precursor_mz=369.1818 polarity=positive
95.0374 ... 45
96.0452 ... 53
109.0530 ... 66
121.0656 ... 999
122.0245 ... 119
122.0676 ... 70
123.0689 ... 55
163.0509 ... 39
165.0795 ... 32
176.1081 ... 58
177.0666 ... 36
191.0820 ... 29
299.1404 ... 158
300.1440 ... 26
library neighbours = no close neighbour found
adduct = [M+H]+
neutral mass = 368.1736
formula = C21H24N2O4
rdbe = 11
smiles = C1OCCC1Oc1cc(C(=O)N(Cc2ccc(OC)cc2)C2CC2)ccn1
instrument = Bruker timsTOF Pro 2
collision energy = 40 eV
ccs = 193.1
